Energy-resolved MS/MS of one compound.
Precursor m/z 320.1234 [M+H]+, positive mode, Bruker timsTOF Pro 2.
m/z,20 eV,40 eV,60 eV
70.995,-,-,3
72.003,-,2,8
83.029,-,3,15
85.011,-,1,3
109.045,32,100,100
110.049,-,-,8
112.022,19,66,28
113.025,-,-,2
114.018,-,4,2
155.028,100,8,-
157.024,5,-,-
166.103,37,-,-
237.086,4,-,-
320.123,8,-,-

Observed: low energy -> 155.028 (C6H7N2OS+) base peak; high energy -> 109.045 (C7H6F+) base peak.
FORMULA	C16H18FN3OS
SMILES	Cc1csc(CNC(=O)N(Cc2ccc(F)cc2)C2CC2)n1
